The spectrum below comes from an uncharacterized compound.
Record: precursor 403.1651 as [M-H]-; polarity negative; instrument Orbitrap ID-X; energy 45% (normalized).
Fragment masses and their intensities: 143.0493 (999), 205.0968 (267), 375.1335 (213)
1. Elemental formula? C24H24N2O4
2. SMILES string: c1(C(=O)Nc2ccc(N3CCCC3=O)c(OC)c2)c(OCC)ccc2ccccc12
